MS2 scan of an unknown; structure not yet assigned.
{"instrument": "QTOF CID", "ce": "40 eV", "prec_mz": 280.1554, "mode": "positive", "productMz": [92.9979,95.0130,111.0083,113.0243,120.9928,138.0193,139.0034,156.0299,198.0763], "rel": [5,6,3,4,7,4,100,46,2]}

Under [M+H]+, neutral M equals 280.1554 - 1.0073 = 279.1481 Da.
Entry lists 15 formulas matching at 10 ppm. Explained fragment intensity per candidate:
C15H21NO4 +3.8 ppm, 100%
C13H23F2NOS +4.6 ppm, 92%
C10H22ClN5O2 +6.9 ppm, 9%
Unlike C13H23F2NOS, C15H21NO4 can explain m/z 95.0130, namely as C5H3O2+.
Top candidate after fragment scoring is C15H21NO4 at +3.8 ppm with RDBE 6.
Product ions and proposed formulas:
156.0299 C6H6NO4+, loss of C9H16
139.0034 C6H3O4+, loss of C9H19N
120.9928 C6HO3+, loss of C9H21NO
95.0130 C5H3O2+, loss of C10H19NO2
92.9979 C5HO2+, loss of C10H21NO2
Proposed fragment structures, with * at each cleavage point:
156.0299 *N(*)C(=O)c1cc(C(=O)O)co1
139.0034 *C(=O)c1cc(C(=O)O)co1
120.9928 *C(=O)c1coc(C(*)=O)c1
Spectrum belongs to 5-[(3,3-dimethylcyclobutyl)(propan-2-yl)carbamoyl]furan-3-carboxylic acid (C15H21NO4); structure given as CC(C)N(C(=O)c1cc(C(=O)O)co1)C1CC(C)(C)C1.
